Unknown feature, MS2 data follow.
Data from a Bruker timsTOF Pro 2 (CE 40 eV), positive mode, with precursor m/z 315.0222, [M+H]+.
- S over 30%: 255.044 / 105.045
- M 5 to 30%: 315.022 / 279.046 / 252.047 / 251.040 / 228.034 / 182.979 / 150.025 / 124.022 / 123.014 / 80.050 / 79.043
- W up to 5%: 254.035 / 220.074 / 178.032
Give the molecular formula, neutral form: C13H7ClN6S. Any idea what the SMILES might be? N#Cc1cnc(Sc2nnc(-c3ccncc3)[nH]2)c(Cl)c1.
